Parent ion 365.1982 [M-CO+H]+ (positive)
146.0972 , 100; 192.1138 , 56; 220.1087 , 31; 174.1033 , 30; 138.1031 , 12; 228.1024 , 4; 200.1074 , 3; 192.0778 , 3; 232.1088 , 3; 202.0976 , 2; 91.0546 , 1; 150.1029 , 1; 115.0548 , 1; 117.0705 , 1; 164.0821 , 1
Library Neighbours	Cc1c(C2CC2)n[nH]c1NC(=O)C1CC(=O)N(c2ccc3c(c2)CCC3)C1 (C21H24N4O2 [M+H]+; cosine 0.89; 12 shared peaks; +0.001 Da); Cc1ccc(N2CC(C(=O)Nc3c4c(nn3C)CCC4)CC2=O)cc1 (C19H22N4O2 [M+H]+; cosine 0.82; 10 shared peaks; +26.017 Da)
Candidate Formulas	C19H31ClF2N2S (-1.6 ppm), C21H29ClN2O3 (-2.1 ppm), C22H24N4O3 (+2.5 ppm), C14H31ClF2N4O2S (+8.7 ppm); 91 CHNOPSFCl formulas within 10 ppm
Formula	C22H24N4O3
Fragments	174.1033 C10H12N3+, 146.0972 C10H12N+
Rdbe	13
Smiles	COc1ccccc1N1CCC(NC(=O)c2cccc(-c3nnc(C)o3)c2)CC1
Instrument	Bruker timsTOF Pro 2
Collision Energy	40 eV
Ccs	196.9
